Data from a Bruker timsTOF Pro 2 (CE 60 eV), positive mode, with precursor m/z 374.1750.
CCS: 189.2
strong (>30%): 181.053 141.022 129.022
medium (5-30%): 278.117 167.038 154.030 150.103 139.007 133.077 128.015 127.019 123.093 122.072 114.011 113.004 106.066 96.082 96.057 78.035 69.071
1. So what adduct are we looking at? [M+H]+
2. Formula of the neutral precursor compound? C19H24ClN5O
3. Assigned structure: O=C(Nc1c[nH]nc1C1CCCN(c2ccncc2Cl)C1)C1CCCC1
4. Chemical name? N-{3-[1-(3-chloropyridin-4-yl)piperidin-3-yl]-1H-pyrazol-4-yl}cyclopentanecarboxamide
